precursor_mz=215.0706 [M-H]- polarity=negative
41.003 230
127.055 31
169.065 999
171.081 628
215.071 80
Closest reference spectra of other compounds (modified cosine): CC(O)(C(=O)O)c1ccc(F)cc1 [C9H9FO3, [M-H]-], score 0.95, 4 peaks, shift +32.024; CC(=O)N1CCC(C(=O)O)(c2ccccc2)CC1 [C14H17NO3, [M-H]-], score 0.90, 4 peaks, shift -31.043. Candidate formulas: C8H12F4O2 (+2.5 ppm), C13H12O3 (-3.6 ppm), C6H9FN6O2 (+3.6 ppm); 7 CHNOPSFCl formulas within 5 ppm. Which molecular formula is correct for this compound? C13H12O3. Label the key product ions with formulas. 171.081 C12H11O-, 169.065 C12H9O-, 127.055 C10H7-, 41.003 C2HO-. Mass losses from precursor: CO2 (carbon dioxide) to 171.081, CH2O2 (formic acid (or H2O + CO)) to 169.065. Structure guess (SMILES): CC(O)(C(=O)O)c1cccc2ccccc12. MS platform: Orbitrap ID-X, MSn scans merged into one pseudo-MS2. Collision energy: merged NCE 15/20/40/60.
